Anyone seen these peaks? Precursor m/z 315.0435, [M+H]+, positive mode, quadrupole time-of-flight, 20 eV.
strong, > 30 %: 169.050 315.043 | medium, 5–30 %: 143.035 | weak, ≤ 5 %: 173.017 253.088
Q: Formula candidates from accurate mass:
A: C7H12ClFN6O3S (-0.6 ppm), C14H12ClFO5 (+1.6 ppm), C12H9ClF2N4O2 (-6.3 ppm); 89 CHNOPSFCl formulas within 10 ppm
Q: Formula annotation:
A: C14H12ClFO5
Q: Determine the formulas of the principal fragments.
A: 173.017 C8H7ClFO+; 169.050 C8H9O4+
Q: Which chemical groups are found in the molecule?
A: alcohol, benzene ring, aryl fluoride, aryl chloride
Q: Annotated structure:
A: O=c1cc(CO)occ1OCCOc1ccc(Cl)c(F)c1
Q: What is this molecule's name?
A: 5-[2-(4-chloro-3-fluorophenoxy)ethoxy]-2-(hydroxymethyl)-4H-pyran-4-one
